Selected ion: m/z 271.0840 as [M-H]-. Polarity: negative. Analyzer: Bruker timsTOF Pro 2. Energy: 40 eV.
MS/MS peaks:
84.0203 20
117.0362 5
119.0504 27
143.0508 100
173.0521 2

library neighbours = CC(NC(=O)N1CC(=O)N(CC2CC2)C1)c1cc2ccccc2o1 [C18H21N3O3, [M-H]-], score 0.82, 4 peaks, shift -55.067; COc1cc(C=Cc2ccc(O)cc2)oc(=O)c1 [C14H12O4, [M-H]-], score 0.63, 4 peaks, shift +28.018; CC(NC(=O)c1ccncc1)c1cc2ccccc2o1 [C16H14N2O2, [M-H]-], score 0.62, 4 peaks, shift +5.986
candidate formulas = C13H12N4O3 (+1.2 ppm), C13H20O2S2 (+3.0 ppm), C13H15ClF2N2 (+7.7 ppm); 29 CHNOPSFCl formulas within 10 ppm
formula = C13H12N4O3
fragments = 143.0508 C10H7O-, 119.0504 C8H7O-, 84.0203 C2H2N3O-
smiles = CC(NC(=O)c1nc(=O)[nH][nH]1)c1cc2ccccc2o1
